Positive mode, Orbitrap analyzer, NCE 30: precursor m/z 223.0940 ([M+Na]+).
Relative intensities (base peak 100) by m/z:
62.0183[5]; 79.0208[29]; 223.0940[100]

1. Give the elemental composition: C10H16O4
